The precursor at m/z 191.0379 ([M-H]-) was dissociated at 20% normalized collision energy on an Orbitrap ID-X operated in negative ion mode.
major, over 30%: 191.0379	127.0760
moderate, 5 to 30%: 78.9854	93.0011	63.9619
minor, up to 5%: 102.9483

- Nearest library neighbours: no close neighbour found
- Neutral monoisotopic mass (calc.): 192.0456
- So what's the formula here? C7H12O4S
- Give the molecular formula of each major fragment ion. 127.0760 C7H11O2-, 93.0011 C2H5O2S-, 78.9854 CH3O2S-, 63.9619 O2S-
- Canonical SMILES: C1(C(=O)O)CCS(=O)(=O)C(C)C1
